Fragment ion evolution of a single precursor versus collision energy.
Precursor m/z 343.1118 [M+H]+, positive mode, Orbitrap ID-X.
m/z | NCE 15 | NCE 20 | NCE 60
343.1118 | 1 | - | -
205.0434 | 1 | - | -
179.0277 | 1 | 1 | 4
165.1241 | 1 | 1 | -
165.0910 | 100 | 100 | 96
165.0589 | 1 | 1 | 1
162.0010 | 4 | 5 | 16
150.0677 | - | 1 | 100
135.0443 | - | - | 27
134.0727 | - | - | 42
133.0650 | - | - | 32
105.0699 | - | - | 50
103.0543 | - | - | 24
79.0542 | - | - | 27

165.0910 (C10H13O2+) rules the low-energy spectrum, and 150.0677 (C9H10O2+) rules the high-energy one.
Q: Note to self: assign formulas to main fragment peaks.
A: 165.0910 C10H13O2+; 162.0010 C8H4NOS+; 150.0677 C9H10O2+; 135.0443 C8H7O2+; 134.0727 C9H10O+; 133.0650 C9H9O+; 105.0699 C8H9+; 103.0543 C8H7+
Q: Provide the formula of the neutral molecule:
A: C18H18N2O3S
Q: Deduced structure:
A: COc1ccc(C(C)NC(=O)c2ccc3ncsc3c2)cc1OC
Q: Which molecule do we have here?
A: N-[1-(3,4-dimethoxyphenyl)ethyl]-1,3-benzothiazole-6-carboxamide
